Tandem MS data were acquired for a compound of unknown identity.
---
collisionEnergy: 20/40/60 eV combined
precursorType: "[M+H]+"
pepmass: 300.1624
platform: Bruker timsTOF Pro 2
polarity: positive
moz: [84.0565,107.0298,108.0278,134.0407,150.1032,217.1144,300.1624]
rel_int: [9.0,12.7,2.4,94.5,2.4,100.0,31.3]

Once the [M+H]+ adduct is accounted for, M = 300.1624 - 1.0073 = 299.1551 Da.
There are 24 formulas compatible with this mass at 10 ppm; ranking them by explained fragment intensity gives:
C16H18FN5 +1.7 ppm, 99%
C15H25NO3S -1.3 ppm, 93%
C9H26N5O2PS +2.1 ppm, 92%
C13H22FN5S -9.6 ppm, 55%
The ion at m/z 107.0298 discriminates the candidates: C16H18FN5 gives C7H4F+, while C15H25NO3S offers no subformula.
Fragment-based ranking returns C16H18FN5; error = +1.7 ppm, RDBE = 10.
Diagnostic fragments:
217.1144 C13H14FN2+, loss of C3H5N3
134.0407 C8H5FN+, loss of C8H14N4
107.0298 C7H4F+, loss of C9H15N5
84.0565 C3H6N3+, loss of C13H13FN2
Product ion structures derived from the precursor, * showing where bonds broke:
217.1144 *C1CCCCN1Cc1ccc(C#N)cc1F
134.0407 *Cc1ccc(C#N)cc1F
107.0298 *Cc1ccc(*)cc1F
84.0565 *c1n[nH]c(C)n1
Taken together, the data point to C1CCN(Cc2ccc(C#N)cc2F)C(c2n[nH]c(C)n2)C1 (C16H18FN5).
